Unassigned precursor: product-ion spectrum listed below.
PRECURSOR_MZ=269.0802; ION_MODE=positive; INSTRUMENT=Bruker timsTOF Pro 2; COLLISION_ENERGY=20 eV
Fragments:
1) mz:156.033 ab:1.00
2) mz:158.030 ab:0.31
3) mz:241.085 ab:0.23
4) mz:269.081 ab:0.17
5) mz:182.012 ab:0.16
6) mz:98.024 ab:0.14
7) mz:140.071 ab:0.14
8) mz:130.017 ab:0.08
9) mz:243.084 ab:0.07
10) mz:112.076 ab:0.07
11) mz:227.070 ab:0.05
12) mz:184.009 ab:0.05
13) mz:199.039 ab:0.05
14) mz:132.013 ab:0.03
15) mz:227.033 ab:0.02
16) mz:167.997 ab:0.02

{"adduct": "[M+H]+", "neutral_mass": "268.0727", "precursor_ion": "C11H14ClN4O2+", "fragments": "241.085 C10H14ClN4O+; 182.012 C7H5ClN3O+; 156.033 C6H7ClN3+; 140.071 C7H10NO2+; 98.024 C4H4NO2+", "neutral_losses": "CO (carbon monoxide) to 241.085", "formula": "C11H13ClN4O2", "rdbe": "7", "groups": "imide, pyrimidine, aryl chloride", "smiles": "CC(C)N1C(=O)CC(Nc2ncc(Cl)cn2)C1=O", "name": "3-[(5-chloropyrimidin-2-yl)amino]-1-(propan-2-yl)pyrrolidine-2,5-dione"}
